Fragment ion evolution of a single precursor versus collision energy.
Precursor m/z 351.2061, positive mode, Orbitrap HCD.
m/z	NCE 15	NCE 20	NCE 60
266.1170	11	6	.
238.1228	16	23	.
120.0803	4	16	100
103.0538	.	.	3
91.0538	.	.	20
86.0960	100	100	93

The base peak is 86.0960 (C5H12N+) when the collision energy is low and 120.0803 (C8H10N+) when it is high.
Q: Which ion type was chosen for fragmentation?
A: [M+H]+
Q: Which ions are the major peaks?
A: 266.1170 C17H16NO2+, 238.1228 C16H16NO+, 120.0803 C8H10N+, 91.0538 C7H7+, 86.0960 C5H12N+
Q: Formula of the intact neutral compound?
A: C22H26N2O2
Q: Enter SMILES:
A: O=C(Cc1ccccc1)NC(Cc1ccccc1)C(=O)N1CCCCC1
